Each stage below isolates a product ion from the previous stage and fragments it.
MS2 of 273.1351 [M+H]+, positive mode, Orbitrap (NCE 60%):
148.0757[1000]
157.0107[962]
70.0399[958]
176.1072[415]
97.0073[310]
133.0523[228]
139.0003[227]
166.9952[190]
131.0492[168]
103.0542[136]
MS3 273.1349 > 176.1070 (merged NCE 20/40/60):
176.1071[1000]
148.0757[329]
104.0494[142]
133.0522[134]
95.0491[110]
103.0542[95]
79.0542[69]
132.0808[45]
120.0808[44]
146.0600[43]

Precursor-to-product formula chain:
C14H17N4O2+ -(C3H3N3O)-> C11H14NO+
{"formula": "C14H16N4O2", "smiles": "CC(C(=O)N1CCCc2cccc(O)c21)n1cncn1"}
